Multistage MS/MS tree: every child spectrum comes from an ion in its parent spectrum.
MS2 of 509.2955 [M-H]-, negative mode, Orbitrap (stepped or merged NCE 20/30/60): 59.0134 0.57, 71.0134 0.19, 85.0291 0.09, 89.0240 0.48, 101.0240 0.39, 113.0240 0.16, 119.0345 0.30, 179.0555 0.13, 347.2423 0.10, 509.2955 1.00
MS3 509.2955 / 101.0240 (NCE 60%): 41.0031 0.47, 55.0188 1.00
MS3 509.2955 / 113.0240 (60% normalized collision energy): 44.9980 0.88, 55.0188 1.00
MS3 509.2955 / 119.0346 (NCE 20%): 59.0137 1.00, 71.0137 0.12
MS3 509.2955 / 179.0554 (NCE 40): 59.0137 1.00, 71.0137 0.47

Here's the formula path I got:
C24H45O11-, minus C20H40O8 gives C4H5O3-
C24H45O11-, minus C19H40O8 gives C5H5O3-
C24H45O11-, minus C20H38O7 gives C4H7O4-
C24H45O11-, minus C18H34O5 gives C6H11O6-
Question: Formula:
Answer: C24H46O11
Question: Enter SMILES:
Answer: C1(CO)OC(OCCCCCCCCCCCC)C(O)C(O)C1OC1OC(CO)C(O)C(O)C1O
